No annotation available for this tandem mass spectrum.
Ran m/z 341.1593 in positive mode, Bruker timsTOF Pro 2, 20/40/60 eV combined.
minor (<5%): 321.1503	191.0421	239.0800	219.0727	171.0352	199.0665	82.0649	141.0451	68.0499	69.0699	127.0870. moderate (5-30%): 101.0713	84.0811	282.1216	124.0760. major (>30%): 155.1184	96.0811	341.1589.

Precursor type [M+H]+; M(neutral) = 341.1593 - 1.0073 = 340.1520 Da.
Entry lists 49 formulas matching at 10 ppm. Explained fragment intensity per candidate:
C11H25N4O6P +2.5 ppm, 97%
C16H19F3N4O +2.7 ppm, 97%
C10H21FN6O6 +4.0 ppm, 97%
Same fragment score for C16H19F3N4O and C11H25N4O6P; reported formula C16H19F3N4O (error +2.7 ppm, RDBE 8).
Consistent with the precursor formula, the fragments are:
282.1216 C14H15F3N3+, loss of C2H5NO
155.1184 C8H15N2O+, loss of C8H5F3N2
101.0713 C4H9N2O+, loss of C12H11F3N2
96.0811 C6H10N+, loss of C10H10F3N3O
84.0811 C5H10N+, loss of C11H10F3N3O; tetrahydropyridinium (piperidine type)
Parts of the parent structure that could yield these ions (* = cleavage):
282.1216 *CN1CCC(Nc2cc(C#N)ccc2C(F)(F)F)CC1
155.1184 *C1CCN(CC(=O)NC)CC1
96.0811 *CN1CCC(*)CC1
84.0811 *C1CCN(*)CC1
Hit: 2-(4-{[5-cyano-2-(trifluoromethyl)phenyl]amino}piperidin-1-yl)-N-methylacetamide, C16H19F3N4O, CNC(=O)CN1CCC(Nc2cc(C#N)ccc2C(F)(F)F)CC1
